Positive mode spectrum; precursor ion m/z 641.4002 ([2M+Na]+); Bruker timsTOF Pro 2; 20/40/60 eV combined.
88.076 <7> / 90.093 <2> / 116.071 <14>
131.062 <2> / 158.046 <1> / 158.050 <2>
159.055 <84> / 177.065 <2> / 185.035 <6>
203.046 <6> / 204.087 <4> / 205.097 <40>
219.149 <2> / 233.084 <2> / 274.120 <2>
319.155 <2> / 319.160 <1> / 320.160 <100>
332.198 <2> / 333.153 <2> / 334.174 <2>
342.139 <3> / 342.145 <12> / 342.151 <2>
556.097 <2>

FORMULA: C16H27N3O3
FRAGMENTS: 205.097 C11H13N2O2+, 88.076 C4H10NO+
GROUPS: urea; morpholine
SMILES: CCC1(C)CN(C(=O)NCC(C)c2c(C)noc2C)CCO1
